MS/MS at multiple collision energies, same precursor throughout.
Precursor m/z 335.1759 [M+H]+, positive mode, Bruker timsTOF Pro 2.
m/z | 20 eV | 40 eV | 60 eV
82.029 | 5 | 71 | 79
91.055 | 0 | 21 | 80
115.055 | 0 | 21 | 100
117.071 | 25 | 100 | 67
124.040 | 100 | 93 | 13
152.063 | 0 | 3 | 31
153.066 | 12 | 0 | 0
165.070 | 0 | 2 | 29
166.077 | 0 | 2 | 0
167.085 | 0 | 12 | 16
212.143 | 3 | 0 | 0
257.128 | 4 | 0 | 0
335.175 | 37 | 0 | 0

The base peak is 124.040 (C6H6NO2+) when the collision energy is low and 115.055 (C9H7+) when it is high.
Question: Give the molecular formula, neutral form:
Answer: C21H22N2O2
Question: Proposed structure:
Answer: Cc1noc(C)c1C(=O)NCCC(c1ccccc1)c1ccccc1
Question: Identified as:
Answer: N-(3,3-diphenylpropyl)-3,5-dimethyl-1,2-oxazole-4-carboxamide
